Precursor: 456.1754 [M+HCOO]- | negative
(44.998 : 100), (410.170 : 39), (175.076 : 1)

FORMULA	C20H24F3N3O3
NEUTRAL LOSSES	CH2O2 (formic acid from the adduct) to 410.170
SMILES	Cc1c(CCC(=O)NC2(c3cccc(OC(F)(F)F)c3)CCOCC2)cnn1C
INSTRUMENT	Orbitrap ID-X
COLLISION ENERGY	NCE 20%
